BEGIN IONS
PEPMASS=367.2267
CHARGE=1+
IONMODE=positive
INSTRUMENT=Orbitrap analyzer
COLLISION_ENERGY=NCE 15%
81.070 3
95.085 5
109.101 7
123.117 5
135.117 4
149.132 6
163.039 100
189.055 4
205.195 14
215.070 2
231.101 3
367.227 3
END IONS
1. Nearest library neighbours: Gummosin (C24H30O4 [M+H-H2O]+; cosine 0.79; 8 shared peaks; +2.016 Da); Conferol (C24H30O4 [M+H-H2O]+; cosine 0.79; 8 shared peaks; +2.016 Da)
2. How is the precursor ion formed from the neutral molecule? [M+H]+
3. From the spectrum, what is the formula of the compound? C24H30O3
4. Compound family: Prenol lipids
5. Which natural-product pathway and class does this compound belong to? Shikimates and Phenylpropanoids; Coumarins; Simple coumarins
6. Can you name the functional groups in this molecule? benzene ring; prenyl
7. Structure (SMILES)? CC(C)=CCCC(C)=CCCC(C)=CCOc1ccc2ccc(=O)oc2c1
8. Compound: Umbelliprenin
9. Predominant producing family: Apiaceae
